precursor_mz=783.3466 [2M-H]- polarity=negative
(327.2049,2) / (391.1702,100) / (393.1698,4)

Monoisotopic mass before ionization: 392.1770
MolecularFormula: C20H28N2O4S
Formula, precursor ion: C40H55N4O8S2-
MS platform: Bruker timsTOF Pro 2
Which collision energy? 60 eV
CCS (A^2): 272.7
